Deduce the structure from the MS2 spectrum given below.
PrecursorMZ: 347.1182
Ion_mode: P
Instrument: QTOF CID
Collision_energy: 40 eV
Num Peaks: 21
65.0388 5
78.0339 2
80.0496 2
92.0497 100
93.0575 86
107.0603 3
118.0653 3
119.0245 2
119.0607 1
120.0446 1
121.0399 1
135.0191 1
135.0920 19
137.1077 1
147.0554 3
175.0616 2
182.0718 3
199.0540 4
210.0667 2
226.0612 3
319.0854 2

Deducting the [M+H]+ adduct from the precursor gives 347.1182 - 1.0073 = 346.1109 Da.
Even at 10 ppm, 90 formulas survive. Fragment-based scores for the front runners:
C16H15F5N2O +1.4 ppm, 100%
C14H12F2N8O +2.1 ppm, 100%
C16H18N4O3S +2.8 ppm, 100%
No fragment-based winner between C16H18N4O3S and C16H15F5N2O; C16H18N4O3S is assigned (+2.8 ppm, RDBE 10).
Main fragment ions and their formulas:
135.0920 C8H11N2+, loss of C8H8N2O3S
118.0653 C8H8N+, loss of C8H11N3O3S
93.0575 C6H7N+, loss of C10H12N3O3S
92.0497 C6H6N+, loss of C10H13N3O3S
Parts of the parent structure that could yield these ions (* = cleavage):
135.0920 *N(CC)Cc1ccccn1
93.0575 *Cc1ccccn1
92.0497 *Cc1ccccn1
The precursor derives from N,3-diethyl-N-[(pyridin-2-yl)methyl]-[1,2]oxazolo[5,4-b]pyridine-5-sulfonamide (C16H18N4O3S), SMILES CCc1noc2ncc(S(=O)(=O)N(CC)Cc3ccccn3)cc12.
